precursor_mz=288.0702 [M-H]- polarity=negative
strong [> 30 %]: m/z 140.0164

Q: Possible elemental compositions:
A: C7H17ClFN5O2S (-0.3 ppm), C15H15NO3S (+0.7 ppm), C7H19N3O5S2 (+3.0 ppm), C7H11F4N5O3 (-8.0 ppm); 38 CHNOPSFCl formulas within 10 ppm
Q: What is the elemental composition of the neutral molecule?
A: C15H15NO3S
Q: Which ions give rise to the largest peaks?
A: 140.0164 C6H6NOS-
Q: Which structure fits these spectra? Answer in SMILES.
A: Cc1cscc1C(=O)NCC(C(=O)O)c1ccccc1
Q: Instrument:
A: Bruker timsTOF Pro 2
Q: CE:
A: 20 eV
Q: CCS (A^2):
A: 241.0
